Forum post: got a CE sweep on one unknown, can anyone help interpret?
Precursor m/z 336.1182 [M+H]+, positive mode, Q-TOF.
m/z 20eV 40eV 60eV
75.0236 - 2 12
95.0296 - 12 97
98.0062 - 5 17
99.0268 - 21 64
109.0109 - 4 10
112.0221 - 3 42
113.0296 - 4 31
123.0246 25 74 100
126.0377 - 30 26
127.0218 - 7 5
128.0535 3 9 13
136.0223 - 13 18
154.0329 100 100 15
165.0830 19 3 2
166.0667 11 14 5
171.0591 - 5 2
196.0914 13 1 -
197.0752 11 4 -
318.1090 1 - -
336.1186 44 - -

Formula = C16H18FN3O2S
Smiles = Fc1ccc(C(=O)NCCNC(=O)c2scnc2C(C)C)cc1
Name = 4-fluoro-N-(2-{[4-(propan-2-yl)-1,3-thiazol-5-yl]formamido}ethyl)benzamide
